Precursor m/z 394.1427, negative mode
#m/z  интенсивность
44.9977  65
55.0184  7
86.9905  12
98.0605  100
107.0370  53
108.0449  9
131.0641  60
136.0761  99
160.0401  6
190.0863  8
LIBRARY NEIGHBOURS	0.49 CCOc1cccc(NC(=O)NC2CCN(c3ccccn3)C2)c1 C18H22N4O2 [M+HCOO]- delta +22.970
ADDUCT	[M+HCOO]-
CANDIDATE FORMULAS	C12H23F4N3O2S (-0.6 ppm), C14H25Cl2N5O (+2.5 ppm), C16H25ClFNO4 (-3.2 ppm), C17H23N3O3S (-4.3 ppm); 31 CHNOPSFCl formulas within 5 ppm
FORMULA	C17H23N3O3S
PRECURSOR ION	C18H24N3O5S-
FRAGMENTS	136.0761 C8H10NO-, 131.0641 C5H11N2S-, 98.0605 C5H8NO-
RDBE	8
SMILES	CCN=C1SC(C(=O)Nc2cccc(OCC)c2)CC(=O)N1CC
INSTRUMENT	Orbitrap ID-X
COLLISION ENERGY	NCE 60
